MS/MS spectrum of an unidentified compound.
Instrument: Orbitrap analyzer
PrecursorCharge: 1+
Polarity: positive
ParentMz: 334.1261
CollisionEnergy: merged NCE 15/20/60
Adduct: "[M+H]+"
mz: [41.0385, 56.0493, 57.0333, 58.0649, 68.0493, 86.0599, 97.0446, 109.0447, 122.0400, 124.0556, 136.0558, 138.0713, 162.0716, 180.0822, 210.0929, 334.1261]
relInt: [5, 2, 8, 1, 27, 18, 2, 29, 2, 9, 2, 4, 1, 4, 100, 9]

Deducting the [M+H]+ adduct from the precursor gives 334.1261 - 1.0073 = 333.1188 Da.
Elemental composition C18H17F2NO3 (+3.5 ppm, RDBE 10), picked from 33 formulas within 5 ppm.
Assign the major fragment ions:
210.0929 C11H13FNO2+, loss of C7H5FO
124.0556 C7H7FN+, loss of C11H11FO3
109.0447 C7H6F+, loss of C11H12FNO3; fluorobenzyl
86.0599 C4H8NO+, loss of C14H10F2O2
68.0493 C4H6N+, loss of C14H12F2O3
We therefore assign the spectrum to OCC12COC(c3ccc(F)cc3)N1C(c1ccc(F)cc1)OC2, a compound of formula C18H17F2NO3.
